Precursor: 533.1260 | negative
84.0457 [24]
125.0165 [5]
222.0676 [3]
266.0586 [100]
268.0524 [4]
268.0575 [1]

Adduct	[2M-H]-
Neutral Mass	267.0662
Formula	C13H14ClNO3
Fragments	266.0586 C13H13ClNO3-, 222.0676 C12H13ClNO-, 125.0165 C7H6Cl-, 84.0457 C4H6NO-
Smiles	N(CCc1ccccc1Cl)C(=O)C1(C(=O)O)CC1
Instrument	Bruker timsTOF Pro 2
Collision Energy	40 eV
Ccs	222.5
